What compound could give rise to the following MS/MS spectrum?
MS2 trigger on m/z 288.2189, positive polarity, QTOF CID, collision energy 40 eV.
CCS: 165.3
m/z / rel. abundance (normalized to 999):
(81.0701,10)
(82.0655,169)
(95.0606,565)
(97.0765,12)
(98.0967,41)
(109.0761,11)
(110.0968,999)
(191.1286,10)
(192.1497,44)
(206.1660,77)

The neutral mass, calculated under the [M+H]+ assumption, is 288.2189 - 1.0073 = 287.2116 Da.
At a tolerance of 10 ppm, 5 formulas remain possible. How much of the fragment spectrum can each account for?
C13H26FN5O -1.8 ppm, 93%
C16H25N5 +2.2 ppm, 100%
C15H30ClN3 -4.2 ppm, 64%
C15H29NO4 +6.8 ppm, 63%
C13H29N5S -9.6 ppm, 93%
Given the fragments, C16H25N5 is the most plausible formula (+2.2 ppm; RDBE 7).
Fragment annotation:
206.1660 C12H20N3+, loss of C4H6N2
192.1497 C11H18N3+, loss of C5H8N2
110.0968 C7H12N+, loss of C9H14N4
98.0967 C6H12N+, loss of C10H14N4
95.0606 C5H7N2+, loss of C11H19N3
82.0655 C5H8N+, loss of C11H18N4
Proposed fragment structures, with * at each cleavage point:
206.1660 *CN1CCCCC1Cn1nc(C)cc1C
110.0968 *CC1CCCCN1C*
82.0655 *C1CCCCN1*
Confirmed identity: 2-[(3,5-dimethyl-1H-pyrazol-1-yl)methyl]-1-[(1-methyl-1H-imidazol-2-yl)methyl]piperidine, C16H25N5, Cc1cc(C)n(CC2CCCCN2Cc2nccn2C)n1
